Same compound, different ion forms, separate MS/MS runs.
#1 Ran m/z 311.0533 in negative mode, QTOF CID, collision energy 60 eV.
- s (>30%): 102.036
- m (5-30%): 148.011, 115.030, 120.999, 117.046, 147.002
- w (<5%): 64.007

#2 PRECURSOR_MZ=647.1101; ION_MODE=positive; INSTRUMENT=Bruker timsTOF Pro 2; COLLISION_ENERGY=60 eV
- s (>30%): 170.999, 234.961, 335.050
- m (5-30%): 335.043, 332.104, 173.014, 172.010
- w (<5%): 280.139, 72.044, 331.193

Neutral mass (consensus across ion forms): 312.0606 from 311.0533 as [M-H]-; 312.0604 from 647.1101 as [2M+Na]+
- Which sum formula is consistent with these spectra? C13H16N2O3S2
- Determine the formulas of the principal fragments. from the [2M+Na]+ precursor, 234.961 C7H4N2NaO2S2+, 170.999 C7H4N2NaS+
- SMILES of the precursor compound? COC(CS(=O)(=O)Nc1nsc2ccccc12)C1CC1
